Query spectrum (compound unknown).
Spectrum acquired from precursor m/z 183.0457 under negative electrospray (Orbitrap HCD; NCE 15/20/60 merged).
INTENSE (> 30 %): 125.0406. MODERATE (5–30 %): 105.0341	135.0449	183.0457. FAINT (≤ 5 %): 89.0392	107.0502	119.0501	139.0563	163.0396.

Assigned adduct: [M-H]-. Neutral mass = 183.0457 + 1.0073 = 184.0530 Da.
Formula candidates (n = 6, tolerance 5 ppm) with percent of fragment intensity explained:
C4H10ClFN4O +1.4 ppm, 88%
C12H8O2 +3.0 ppm, 13%
C9H9FO3 -3.2 ppm, 100%
m/z 139.0563: C8H8FO- (C9H9FO3); unassigned (C4H10ClFN4O).
Fragment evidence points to C9H9FO3; deviation -3.2 ppm, 5 rings plus double bonds.
With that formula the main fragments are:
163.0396 C9H7O3-, loss of hydrogen fluoride (FH)
139.0563 C8H8FO-, loss of carbon dioxide (CO2)
135.0449 C8H7O2-, loss of CHFO
125.0406 C7H6FO-, loss of C2H2O2
105.0341 C7H5O-, loss of C2H3FO2
Annotated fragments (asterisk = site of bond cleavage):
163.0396 *c1ccc(C)cc1OCC(=O)O
139.0563 *COc1cc(C)ccc1F
125.0406 *Oc1cc(C)ccc1F
105.0341 *Oc1cc(C)ccc1*
The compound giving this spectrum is 2-(2-fluoro-5-methylphenoxy)acetic acid, C9H9FO3, SMILES c1(C)ccc(F)c(OCC(=O)O)c1.
